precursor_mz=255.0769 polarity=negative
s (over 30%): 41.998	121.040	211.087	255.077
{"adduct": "[M-H]-", "formula": "C14H12N2O3", "diagnostic_ions": "41.998 = cyanate", "smiles": "C(=O)(NCc1cccc(C(=O)O)c1)c1ccccn1", "instrument": "Orbitrap ID-X", "collision_energy": "stepped or merged NCE 20/30/60"}
